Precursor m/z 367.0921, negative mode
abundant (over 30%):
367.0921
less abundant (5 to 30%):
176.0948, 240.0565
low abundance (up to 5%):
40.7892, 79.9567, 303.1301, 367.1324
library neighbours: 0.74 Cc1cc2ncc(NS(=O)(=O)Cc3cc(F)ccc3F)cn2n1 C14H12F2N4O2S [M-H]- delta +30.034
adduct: [M-H]-
formula: C17H18F2N2O3S
fragments: 240.0565 C10H12N2O3S-, 176.0948 C10H12N2O-
smiles: CN(C)C(=O)Cc1ccc(NS(=O)(=O)Cc2cc(F)cc(F)c2)cc1
instrument: Orbitrap ID-X
collision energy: NCE 20%
